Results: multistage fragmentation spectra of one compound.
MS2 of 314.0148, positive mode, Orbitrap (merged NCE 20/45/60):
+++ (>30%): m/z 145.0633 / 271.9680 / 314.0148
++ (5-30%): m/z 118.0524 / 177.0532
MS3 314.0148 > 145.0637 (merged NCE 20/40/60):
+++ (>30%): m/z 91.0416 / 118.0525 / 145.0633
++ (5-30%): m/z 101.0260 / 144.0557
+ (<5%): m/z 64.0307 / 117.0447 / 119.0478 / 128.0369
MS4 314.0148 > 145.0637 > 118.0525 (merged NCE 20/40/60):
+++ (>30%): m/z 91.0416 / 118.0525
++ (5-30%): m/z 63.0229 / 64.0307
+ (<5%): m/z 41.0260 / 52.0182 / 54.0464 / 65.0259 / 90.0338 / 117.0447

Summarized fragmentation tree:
C11H13IN3+ -(C3H6I)-> C8H7N3+ -(CHN)-> C7H6N2+
ADDUCT: [M+H]+
FORMULA: C11H12IN3
SMILES: CC(C)Nc1ncnc2ccc(I)cc12
